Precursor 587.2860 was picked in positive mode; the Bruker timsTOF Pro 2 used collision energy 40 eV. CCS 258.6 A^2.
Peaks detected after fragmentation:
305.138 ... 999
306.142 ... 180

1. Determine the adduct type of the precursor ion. [2M+Na]+
2. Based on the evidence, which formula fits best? C16H18N4O
3. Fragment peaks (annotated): 305.138 C16H18N4NaO+
